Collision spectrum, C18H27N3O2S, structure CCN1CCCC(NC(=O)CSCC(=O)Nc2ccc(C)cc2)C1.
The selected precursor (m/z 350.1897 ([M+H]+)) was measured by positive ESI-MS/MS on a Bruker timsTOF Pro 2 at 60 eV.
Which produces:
[80.0494,0.05] = C5H6N+; [82.0651,0.08] = C5H8N+; [84.0809,0.90] = C5H10N+; [93.0574,0.03] = C6H7N+; [93.0700,0.06] = C7H9+; [96.0812,0.12] = C6H10N+; [107.0731,0.03] = C7H9N+; [108.0823,0.05] = C7H10N+; [110.0962,0.13] = C7H12N+; [112.1122,1.00] = C7H14N+
[118.0651,0.04] = C8H8N+; [119.0748,0.03] = C5H13NS+; [120.0811,0.55] = C8H10N+; [125.0819,0.02] = C7H11NO+; [146.0604,0.17] = C9H8NO+; [156.0479,0.13] = C7H10NOS+
Collision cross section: 176.3
